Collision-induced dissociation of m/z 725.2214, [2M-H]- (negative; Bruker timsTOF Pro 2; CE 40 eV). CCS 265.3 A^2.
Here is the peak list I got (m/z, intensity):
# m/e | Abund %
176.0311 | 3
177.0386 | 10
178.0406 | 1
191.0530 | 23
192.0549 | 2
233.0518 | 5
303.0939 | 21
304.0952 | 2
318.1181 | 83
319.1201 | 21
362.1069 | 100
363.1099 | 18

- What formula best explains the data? C18H21NO5S
- Any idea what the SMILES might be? COc1ccc2sc(C(=O)N(CC(=O)O)C3CCOCC3)c(C)c2c1
